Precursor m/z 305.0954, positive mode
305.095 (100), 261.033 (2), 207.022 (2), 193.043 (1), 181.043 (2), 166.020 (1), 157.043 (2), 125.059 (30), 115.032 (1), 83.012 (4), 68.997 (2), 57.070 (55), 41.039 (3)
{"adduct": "[M+H]+", "neutral_mass": "304.0882", "formula": "C15H16N2O3S", "rdbe": "9", "smiles": "CCCCc1c(O)nc2sc3cc(OC)ccc3n2c1=O", "instrument": "Orbitrap ID-X, MSn scans merged into one pseudo-MS2", "collision_energy": "merged NCE 20/40/45/60"}
